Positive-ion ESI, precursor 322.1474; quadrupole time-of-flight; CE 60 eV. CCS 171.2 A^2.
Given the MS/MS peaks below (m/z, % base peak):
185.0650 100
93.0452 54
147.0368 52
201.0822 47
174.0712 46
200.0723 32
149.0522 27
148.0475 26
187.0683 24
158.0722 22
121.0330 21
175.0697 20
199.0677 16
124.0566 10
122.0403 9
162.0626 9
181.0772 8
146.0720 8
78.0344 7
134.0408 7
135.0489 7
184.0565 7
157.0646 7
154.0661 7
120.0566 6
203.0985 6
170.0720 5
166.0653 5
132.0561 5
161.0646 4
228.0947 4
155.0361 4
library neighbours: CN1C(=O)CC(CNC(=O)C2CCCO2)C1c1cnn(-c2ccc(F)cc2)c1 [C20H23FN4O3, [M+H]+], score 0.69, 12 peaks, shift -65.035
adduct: [M+H]+
formula: C18H16FN5
precursor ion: C18H17FN5+
fragments: 201.0822 C12H10FN2+; 185.0650 C12H8FN+; 147.0368 C8H4FN2+
smiles: N#Cc1c(F)cccc1N1CCC(c2nnc3ccccn23)CC1
